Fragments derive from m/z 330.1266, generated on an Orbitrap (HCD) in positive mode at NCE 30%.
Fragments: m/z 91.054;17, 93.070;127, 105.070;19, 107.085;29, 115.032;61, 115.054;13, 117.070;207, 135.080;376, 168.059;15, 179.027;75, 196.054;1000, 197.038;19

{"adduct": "[M+H]+", "formula": "C17H19N3O2S", "smiles": "Cc1cn2c(=O)cc(CNC(CO)c3ccccc3C)nc2s1"}
